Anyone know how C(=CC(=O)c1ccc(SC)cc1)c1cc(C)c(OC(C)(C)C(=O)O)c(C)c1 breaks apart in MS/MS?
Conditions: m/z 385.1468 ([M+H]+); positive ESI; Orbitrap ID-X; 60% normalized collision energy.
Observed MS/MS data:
91.0539, 0.075
119.0852, 0.143
122.0723, 0.121
123.0260, 0.074
147.0802, 0.515
151.0209, 1.000
175.0753, 0.649
177.0368, 0.137
